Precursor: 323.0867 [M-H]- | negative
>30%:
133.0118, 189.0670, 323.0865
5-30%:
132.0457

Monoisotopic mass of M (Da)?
324.0932
Give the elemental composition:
C18H16N2O2S
Can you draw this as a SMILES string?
CNC(=O)c1ccc(C)c(NC(=O)c2csc3ccccc23)c1
Which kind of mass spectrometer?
Bruker timsTOF Pro 2
CE:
20/40/60 eV combined
CCS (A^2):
180.9
